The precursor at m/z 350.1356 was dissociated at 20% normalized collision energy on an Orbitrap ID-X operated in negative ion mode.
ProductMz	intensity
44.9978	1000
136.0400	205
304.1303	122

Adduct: [M+HCOO]-
Formula: C15H19N3O4
Fragments: 304.1303 C15H18N3O4-; 136.0400 C7H6NO2-
Neutral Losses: CH2O2 (formic acid from the adduct) to 304.1303
Smiles: CC1CCNC(=O)C1NC(=O)COc1ccc(C(N)=O)cc1
